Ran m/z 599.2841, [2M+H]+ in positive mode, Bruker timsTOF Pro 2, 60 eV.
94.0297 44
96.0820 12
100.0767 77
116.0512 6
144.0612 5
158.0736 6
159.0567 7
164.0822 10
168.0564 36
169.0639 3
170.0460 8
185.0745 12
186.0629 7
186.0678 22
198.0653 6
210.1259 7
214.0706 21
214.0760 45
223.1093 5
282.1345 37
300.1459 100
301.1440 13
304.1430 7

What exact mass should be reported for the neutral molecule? 299.1382
Neutral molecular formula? C15H17N5O2
What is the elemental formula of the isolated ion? C30H35N10O4+
Which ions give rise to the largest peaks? 300.1459 C15H18N5O2+; 282.1345 C15H16N5O+; 214.0706 C10H8N5O+
Identify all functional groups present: alcohol, benzene ring, pyrimidine
What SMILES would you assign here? CC(C)C(O)Cn1cnc2c(nnn2-c2ccccc2)c1=O
Compound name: 6-(2-hydroxy-3-methylbutyl)-3-phenyl-3H,6H,7H-[1,2,3]triazolo[4,5-d]pyrimidin-7-one
